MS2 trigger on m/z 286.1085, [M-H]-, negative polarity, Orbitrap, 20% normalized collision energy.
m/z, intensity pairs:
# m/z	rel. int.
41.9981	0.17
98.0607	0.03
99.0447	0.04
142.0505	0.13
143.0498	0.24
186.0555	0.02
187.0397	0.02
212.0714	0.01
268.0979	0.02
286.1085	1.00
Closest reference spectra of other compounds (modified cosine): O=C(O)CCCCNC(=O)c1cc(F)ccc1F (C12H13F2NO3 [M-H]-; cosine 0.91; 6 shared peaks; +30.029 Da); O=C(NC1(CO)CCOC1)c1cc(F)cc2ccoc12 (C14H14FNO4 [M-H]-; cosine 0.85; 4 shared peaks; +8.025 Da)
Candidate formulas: C16H17NO4 (+0.1 ppm), C11H20F3NO2S (-3.2 ppm), C11H17F4NO3 (+4.6 ppm); 16 CHNOPSFCl formulas within 5 ppm
Formula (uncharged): C16H17NO4
Precursor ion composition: C16H16NO4-
Which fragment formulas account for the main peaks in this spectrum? 143.0498 C10H7O-, 142.0505 C6H8NO3-, 41.9981 CNO-
Which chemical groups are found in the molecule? carboxylic acid, amide, benzene ring, furan
Output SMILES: O=C(O)CCCCNC(=O)c1occc1-c1ccccc1
